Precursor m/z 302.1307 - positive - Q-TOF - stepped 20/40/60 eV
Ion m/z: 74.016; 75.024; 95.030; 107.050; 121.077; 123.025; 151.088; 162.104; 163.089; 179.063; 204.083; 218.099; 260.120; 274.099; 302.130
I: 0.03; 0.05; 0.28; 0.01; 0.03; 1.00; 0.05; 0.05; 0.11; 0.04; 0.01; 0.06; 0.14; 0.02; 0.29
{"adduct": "[M+H]+", "formula": "C16H16FN3O2", "smiles": "O=C(c1ccccc1F)N1CCC2CCC21c1nnc(C)o1"}
